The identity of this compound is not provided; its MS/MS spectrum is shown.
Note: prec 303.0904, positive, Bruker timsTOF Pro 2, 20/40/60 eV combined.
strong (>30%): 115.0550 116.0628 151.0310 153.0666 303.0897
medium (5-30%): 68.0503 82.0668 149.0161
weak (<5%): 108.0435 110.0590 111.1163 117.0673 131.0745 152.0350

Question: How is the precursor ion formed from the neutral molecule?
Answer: [M+H]+
Question: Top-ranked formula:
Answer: C16H15ClN2O2
Question: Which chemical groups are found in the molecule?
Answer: amide, benzene ring, aryl chloride
Question: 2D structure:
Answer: O=C(NC1CCc2cc(Cl)ccc21)c1cc(C2CC2)no1
